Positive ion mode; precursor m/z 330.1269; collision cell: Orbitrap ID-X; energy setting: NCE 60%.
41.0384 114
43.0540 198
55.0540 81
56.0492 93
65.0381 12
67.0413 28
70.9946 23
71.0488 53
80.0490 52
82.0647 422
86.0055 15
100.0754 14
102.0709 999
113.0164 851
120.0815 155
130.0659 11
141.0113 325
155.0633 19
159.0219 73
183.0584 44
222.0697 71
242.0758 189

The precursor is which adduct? [M+H]+. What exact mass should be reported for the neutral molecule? 329.1209. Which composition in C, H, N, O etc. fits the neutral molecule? C14H20FN3O3S. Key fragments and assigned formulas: 113.0164 C4H5N2S+, 102.0709 C5H9FN+, 82.0647 C5H8N+. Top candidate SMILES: CC(C)C(=O)Nc1nc(CC(=O)N2CC(F)CC2CO)cs1.
